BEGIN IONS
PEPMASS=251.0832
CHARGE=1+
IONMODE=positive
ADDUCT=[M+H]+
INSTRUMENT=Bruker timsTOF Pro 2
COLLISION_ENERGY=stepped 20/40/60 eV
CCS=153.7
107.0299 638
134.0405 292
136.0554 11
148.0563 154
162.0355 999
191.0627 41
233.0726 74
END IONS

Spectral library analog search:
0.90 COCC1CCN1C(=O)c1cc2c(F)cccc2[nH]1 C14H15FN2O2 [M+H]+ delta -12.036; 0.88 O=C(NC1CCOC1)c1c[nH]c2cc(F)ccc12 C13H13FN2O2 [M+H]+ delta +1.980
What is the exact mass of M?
250.0754
Formulas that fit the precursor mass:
C13H15O3P (+0.2 ppm), C12H11FN2O3 (+2.2 ppm), C11H16ClFO3 (-5.1 ppm), C6H13F3N2O5 (-6.9 ppm), C12H11F5 (-8.7 ppm); 24 CHNOPSFCl formulas within 10 ppm
Neutral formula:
C12H11FN2O3
For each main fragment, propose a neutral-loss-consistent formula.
233.0726 C12H10FN2O2+; 162.0355 C9H5FNO+; 134.0405 C8H5FN+
Structure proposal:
O=C(O)CCNC(=O)c1cc2c(F)cccc2[nH]1
